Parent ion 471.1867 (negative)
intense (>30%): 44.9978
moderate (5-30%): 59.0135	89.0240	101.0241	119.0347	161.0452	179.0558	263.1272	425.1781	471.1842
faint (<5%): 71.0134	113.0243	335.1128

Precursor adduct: [M+HCOO]-
Possible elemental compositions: C21H30O9 (-1.1 ppm), C17H32ClFN4O3S (+4.1 ppm), C13H28FN8O5P (-4.5 ppm); 72 CHNOPSFCl formulas within 5 ppm
Formula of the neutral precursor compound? C21H30O9
Notable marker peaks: 113.0243 = hexuronic-acid or hexose ring fragment, 59.0135 = acetate or sugar cross-ring ion
Identify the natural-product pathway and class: Terpenoids / Sesquiterpenoids / Guaiane sesquiterpenoids
Tentative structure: C=C1C(=O)OC2C1CCC(C)(O)C1CC(OC3OC(CO)C(O)C(O)C3O)C(=C)C21
Typical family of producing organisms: Asteraceae
MS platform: Orbitrap ID-X
CE: 20% (normalized)
